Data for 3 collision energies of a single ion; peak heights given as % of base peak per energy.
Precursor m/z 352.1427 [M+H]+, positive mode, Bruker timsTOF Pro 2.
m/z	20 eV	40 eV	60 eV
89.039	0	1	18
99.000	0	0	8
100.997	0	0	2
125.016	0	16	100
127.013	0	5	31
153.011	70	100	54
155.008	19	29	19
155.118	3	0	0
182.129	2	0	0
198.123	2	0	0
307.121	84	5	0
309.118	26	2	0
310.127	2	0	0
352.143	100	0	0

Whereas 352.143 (C17H23ClN3O3+) is the most intense fragment under gentle conditions, 125.016 (C7H6Cl+) prevails under harsh ones.
fragments	307.121 C16H20ClN2O2+; 153.011 C8H6ClO+; 125.016 C7H6Cl+; 89.039 C7H5+
formula	C17H22ClN3O3
smiles	Cc1cc(Cl)ccc1C(=O)N1CCN(C2(C(N)=O)CCOC2)CC1
